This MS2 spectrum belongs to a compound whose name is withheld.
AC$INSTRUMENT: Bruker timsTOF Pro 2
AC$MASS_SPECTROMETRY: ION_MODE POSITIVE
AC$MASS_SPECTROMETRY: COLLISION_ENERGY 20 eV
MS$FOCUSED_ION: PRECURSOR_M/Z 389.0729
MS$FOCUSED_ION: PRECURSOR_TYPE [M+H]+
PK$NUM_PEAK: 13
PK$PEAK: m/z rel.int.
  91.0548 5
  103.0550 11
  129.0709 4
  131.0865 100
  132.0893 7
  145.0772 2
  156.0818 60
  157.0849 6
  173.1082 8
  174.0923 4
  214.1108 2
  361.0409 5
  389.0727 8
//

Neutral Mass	388.0648
Precursor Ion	C19H18ClN2O3S+
Fragments	361.0409 C17H14ClN2O3S+; 173.1082 C11H13N2+; 131.0865 C10H11+; 129.0709 C10H9+; 103.0550 C8H7+; 91.0548 C7H7+
Neutral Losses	C2H4 (ethylene) to 361.0409
Formula	C19H17ClN2O3S
Rdbe	12
Groups	benzene ring, aryl chloride
Smiles	O=S(=O)(Cc1nc(C2(c3ccccc3)CCC2)no1)c1ccc(Cl)cc1
